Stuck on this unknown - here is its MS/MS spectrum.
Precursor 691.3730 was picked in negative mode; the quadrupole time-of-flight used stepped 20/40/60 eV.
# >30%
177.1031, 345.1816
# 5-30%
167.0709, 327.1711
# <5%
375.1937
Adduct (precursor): [2M-H]-
Theoretical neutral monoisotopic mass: 346.1893
Precursor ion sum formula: C38H51N4O8-
Write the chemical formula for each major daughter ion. 345.1816 C19H25N2O4-; 177.1031 C10H13N2O-; 167.0709 C9H11O3-
Deduce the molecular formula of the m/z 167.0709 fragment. C9H11O3-
Identify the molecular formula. C19H26N2O4
What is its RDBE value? 8
Identify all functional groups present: carboxylic acid, amide, benzene ring
Best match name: 1-({[4-(ethylcarbamoyl)-2-methylphenyl]carbamoyl}methyl)cyclohexane-1-carboxylic acid
Deduced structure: CCNC(=O)c1ccc(NC(=O)CC2(C(=O)O)CCCCC2)c(C)c1
